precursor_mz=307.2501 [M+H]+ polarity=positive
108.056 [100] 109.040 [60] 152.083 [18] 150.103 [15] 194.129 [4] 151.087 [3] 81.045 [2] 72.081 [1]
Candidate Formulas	C14H31FN4O2 (-0.9 ppm), C17H30N4O (+2.8 ppm), C10H27FN10 (+7.9 ppm); 7 CHNOPSFCl formulas within 10 ppm
Formula	C17H30N4O
Fragments	194.129 C10H16N3O+; 150.103 C8H12N3+; 109.040 C5H5N2O+
Smiles	Cc1cc(C(=O)N(CCN(C)C)C2CCCC2)nn1C(C)C
Instrument	Bruker timsTOF Pro 2
Collision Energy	60 eV
Ccs	179.4
